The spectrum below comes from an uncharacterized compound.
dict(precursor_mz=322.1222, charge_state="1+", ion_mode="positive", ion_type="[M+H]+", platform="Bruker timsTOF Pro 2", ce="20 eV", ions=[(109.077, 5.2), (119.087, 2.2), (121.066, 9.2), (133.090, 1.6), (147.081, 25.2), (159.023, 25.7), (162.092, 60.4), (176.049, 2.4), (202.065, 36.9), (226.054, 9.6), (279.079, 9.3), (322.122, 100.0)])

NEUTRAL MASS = 321.1147
PRECURSOR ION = C15H20N3O3S+
FRAGMENTS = 279.079 C13H15N2O3S+, 226.054 C10H12NO3S+, 162.092 C10H12NO+, 147.081 C10H11O+, 121.066 C8H9O+
FORMULA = C15H19N3O3S
RDBE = 8
GROUPS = sulfonamide, benzene ring, pyrazole
SMILES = CCn1cc(S(=O)(=O)N2CCOc3ccc(C)cc3C2)cn1
